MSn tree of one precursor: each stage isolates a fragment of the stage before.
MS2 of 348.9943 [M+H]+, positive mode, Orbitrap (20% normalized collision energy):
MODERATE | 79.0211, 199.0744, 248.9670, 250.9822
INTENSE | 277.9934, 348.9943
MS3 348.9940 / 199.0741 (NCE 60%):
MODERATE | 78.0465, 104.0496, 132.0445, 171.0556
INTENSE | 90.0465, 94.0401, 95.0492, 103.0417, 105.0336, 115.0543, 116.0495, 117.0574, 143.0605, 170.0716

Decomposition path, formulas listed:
C13H10BrN4O3+, minus C2HBrNO2 gives C11H9N3O+
MolecularFormula: C13H9BrN4O3
Enter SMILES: O=C1CN(N=Cc2ncc(-c3ccc(Br)cc3)o2)C(=O)N1
Annotated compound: Azumolene
